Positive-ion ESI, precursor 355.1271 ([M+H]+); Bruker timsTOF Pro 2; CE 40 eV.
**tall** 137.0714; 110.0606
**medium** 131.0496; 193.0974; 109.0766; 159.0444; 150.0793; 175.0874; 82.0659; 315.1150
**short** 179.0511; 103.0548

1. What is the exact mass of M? 354.1191
2. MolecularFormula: C17H17F3N2O3
3. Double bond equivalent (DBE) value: 9
4. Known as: 3-{2-hydroxy-3-[2-(trifluoromethyl)phenoxy]propyl}-3H,4H,5H,6H,7H-cyclopenta[d]pyrimidin-4-one
5. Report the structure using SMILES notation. O=c1c2c(ncn1CC(O)COc1ccccc1C(F)(F)F)CCC2
